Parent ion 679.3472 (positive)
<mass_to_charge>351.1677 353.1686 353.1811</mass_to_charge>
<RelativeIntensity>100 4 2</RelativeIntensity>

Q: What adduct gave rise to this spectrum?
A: [2M+Na]+
Q: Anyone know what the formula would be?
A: C19H24N2O3
Q: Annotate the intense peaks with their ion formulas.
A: 351.1677 C19H24N2NaO3+
Q: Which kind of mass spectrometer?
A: Bruker timsTOF Pro 2
Q: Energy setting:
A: 20/40/60 eV combined
Q: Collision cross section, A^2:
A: 250.8
